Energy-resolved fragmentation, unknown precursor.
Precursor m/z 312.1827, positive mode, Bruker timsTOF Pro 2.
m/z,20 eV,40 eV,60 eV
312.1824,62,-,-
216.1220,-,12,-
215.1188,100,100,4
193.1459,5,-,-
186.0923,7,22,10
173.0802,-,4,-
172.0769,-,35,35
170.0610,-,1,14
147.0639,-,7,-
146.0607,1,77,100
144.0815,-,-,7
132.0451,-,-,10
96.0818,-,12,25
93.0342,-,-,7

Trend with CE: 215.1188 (C13H15N2O+) dominant early, 146.0607 (C9H8NO+) dominant late.
Which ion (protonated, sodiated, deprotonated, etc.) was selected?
[M+H]+
Elemental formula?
C17H21N5O
Enter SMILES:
CCn1ncnc1CN1CCCC(c2nc3ccccc3o2)C1
